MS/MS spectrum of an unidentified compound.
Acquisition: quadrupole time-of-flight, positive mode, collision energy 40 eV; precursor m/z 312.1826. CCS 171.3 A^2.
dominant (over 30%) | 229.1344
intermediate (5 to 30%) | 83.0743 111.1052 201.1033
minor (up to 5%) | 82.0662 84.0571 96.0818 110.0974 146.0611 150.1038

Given [M+H]+, one obtains M = 312.1826 - 1.0073 = 311.1753 Da.
For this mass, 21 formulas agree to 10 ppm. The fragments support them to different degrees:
C9H23ClFN9 +1.4 ppm, 100%
C14H22FN5O2 -1.4 ppm, 100%
C17H21N5O +2.3 ppm, 100%
Tied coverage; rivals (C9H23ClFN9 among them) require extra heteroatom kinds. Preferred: C17H21N5O, +2.3 ppm, RDBE 10.
Key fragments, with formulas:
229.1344 C14H17N2O+, loss of C3H5N3
201.1033 C12H13N2O+, loss of C5H9N3
111.1052 C7H13N+, loss of C10H9N4O
110.0974 C7H12N+, loss of C10H10N4O
83.0743 C5H9N+, loss of C12H13N4O
Annotation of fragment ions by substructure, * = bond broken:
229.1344 *C1CCCCN1CCOc1ccccc1C#N
201.1033 *CCCN(*)CCOc1ccccc1C#N
111.1052 *CCN1CCCCC1*
110.0974 *CCN1CCCCC1*
So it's Cc1nc(C2CCCCN2CCOc2ccccc2C#N)n[nH]1, which fits C17H21N5O.
